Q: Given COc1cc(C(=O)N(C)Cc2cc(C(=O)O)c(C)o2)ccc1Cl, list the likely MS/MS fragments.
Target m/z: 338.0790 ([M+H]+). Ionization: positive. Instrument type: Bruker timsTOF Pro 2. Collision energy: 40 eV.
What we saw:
79.018 4 C5H3O+
93.034 3 C6H5O+
121.029 56 C7H5O2+
139.039 100 C7H7O3+
141.011 6 C7H6ClO+
143.027 3 C7H8ClO+
169.005 34 C8H6ClO2+
200.048 4 C9H11ClNO2+
CCS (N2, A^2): 181.2
